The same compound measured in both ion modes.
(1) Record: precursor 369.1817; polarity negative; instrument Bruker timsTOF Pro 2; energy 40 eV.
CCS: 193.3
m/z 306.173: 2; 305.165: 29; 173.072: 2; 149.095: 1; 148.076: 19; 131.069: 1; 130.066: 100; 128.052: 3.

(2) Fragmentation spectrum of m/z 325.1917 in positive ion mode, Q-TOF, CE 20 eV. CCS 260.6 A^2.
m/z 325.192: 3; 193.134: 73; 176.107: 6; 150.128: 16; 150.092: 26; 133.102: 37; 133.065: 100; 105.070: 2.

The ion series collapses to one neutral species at 324.1835 from 369.1817 as [M+HCOO]-; 324.1844 from 325.1917 as [M+H]+.
Formula	C20H24N2O2
Fragments	from the [M+H]+ precursor, 193.134 C11H17N2O+, 150.128 C10H16N+, 150.092 C9H12NO+, 133.102 C10H13+, 133.065 C9H9O+
Smiles	c1ccc2c(c1)C(NC(=O)NCCc1cc(C)cc(C)c1)C(O)C2
Name	1-[2-(3,5-dimethylphenyl)ethyl]-3-[(1R,2S)-2-hydroxy-2,3-dihydro-1H-inden-1-yl]urea
